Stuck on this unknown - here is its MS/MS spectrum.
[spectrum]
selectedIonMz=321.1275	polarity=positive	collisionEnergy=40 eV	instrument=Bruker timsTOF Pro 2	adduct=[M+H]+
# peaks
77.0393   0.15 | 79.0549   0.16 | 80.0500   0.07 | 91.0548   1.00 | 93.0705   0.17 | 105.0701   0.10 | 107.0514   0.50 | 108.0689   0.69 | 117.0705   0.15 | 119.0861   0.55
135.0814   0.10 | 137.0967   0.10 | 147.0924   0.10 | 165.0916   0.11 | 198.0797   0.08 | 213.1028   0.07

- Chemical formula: C16H20N2O3S
- In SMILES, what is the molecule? COc1ccc(C(C)C)cc1S(=O)(=O)Nc1ncccc1C
